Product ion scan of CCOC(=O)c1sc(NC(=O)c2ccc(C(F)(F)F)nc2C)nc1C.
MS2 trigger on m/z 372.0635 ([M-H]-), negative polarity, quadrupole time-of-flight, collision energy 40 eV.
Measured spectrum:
strong (>30%): 228.0390
medium (5-30%): 160.0379 300.0433 372.0655 138.9974 185.0366 344.0328 111.0028 266.0551
weak (<5%): 252.0381 256.9990 217.0045
CCS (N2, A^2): 187.4
